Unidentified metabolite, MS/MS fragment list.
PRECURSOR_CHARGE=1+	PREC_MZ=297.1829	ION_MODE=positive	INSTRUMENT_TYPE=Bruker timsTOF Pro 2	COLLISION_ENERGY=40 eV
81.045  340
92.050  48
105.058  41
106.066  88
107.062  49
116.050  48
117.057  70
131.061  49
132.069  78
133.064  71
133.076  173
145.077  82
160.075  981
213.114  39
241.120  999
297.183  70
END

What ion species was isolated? [M+H]+. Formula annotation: C16H20N6. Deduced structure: CC(C)(C)n1cc(CNc2ccc(-n3ccnn3)cc2)cn1. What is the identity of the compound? N-[(1-tert-butyl-1H-pyrazol-4-yl)methyl]-4-(1H-1,2,3-triazol-1-yl)aniline.
